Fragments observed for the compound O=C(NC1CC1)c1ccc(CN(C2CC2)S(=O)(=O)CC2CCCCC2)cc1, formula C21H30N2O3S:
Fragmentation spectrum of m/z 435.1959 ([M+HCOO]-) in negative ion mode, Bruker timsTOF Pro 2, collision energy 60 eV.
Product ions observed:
large [above 30% of base peak]	216.1066, 161.0635
medium [5-30%]	120.0133
small [below 5%]	119.0004
Ion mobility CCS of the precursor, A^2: 199.5
